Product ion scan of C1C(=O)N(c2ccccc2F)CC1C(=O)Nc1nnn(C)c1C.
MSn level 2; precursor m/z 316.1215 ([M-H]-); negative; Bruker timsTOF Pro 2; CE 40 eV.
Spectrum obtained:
(82.030 9) <C4H4NO->
(90.034 4) <C6H4N->
(106.065 6) <C7H8N->
(108.047 8)
(110.041 18) <C6H5FN->
(111.057 5) <C5H7N2O->
(117.045 3)
(118.028 17)
(118.032 3)
(123.054 6)
(135.057 4)
(151.087 4)
(158.061 100) <C10H8NO->
(165.066 5)
(186.053 6)
CCS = 179.7
